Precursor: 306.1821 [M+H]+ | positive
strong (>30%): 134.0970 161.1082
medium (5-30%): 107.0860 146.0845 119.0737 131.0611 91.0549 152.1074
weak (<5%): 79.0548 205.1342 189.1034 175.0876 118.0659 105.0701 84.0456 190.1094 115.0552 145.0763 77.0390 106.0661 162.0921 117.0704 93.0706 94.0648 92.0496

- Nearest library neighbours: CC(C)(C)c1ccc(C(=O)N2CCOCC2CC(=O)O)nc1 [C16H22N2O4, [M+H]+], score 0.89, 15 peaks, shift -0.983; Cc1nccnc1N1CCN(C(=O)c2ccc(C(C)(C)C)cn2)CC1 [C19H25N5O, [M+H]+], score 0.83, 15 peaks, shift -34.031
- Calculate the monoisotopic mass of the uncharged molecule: 305.1739
- Candidate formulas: C16H23N3O3 (+2.9 ppm), C14H20FN7 (-5.2 ppm), C11H24ClN7O (+5.7 ppm), C10H24N7O2P (+6.3 ppm), C16H26ClF2N (+8.6 ppm); 16 CHNOPSFCl formulas within 10 ppm
- Formula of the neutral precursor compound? C16H23N3O3
- Key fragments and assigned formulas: 161.1082 C10H13N2+; 146.0845 C9H10N2+; 134.0970 C9H12N+; 131.0611 C8H7N2+; 119.0737 C8H9N+
- In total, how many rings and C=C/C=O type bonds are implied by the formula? 7
- Resolved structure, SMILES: CC(C)(C)c1ccc(C(=O)N2CCOCC2CC(N)=O)nc1
- State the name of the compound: 2-[4-(5-tert-butylpyridine-2-carbonyl)morpholin-3-yl]acetamide
- Which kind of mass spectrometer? Bruker timsTOF Pro 2
- CE: 60 eV
- Collision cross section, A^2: 174.9
